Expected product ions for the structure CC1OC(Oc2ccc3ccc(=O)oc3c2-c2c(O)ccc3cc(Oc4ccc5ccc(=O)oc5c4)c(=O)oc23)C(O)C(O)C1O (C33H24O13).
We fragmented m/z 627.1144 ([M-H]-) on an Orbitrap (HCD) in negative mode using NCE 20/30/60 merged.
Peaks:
59.0137 660 C2H3O2-
71.0137 93 C3H3O2-
73.0294 87 C3H5O2-
85.0294 67 C4H5O2-
89.0244 149 C3H5O3-
101.0244 193 C4H5O3-
103.0401 149 C4H7O3-
119.0350 70 C4H7O4-
133.0294 39 C8H5O2-
161.0242 999 C9H5O3-
163.0613 71 C6H11O5-
220.0520 60
247.0389 39
437.0652 120 C26H13O7-
481.0546 185 C27H13O9-
627.1120 28 C33H23O13-
